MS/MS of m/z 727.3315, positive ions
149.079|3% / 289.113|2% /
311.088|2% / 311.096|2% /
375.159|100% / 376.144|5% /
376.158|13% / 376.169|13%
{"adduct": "[2M+Na]+", "formula": "C20H21FN4O", "fragments": "375.159 C20H21FN4NaO+", "instrument": "Bruker timsTOF Pro 2", "collision_energy": "20/40/60 eV combined", "ccs": "276.2"}
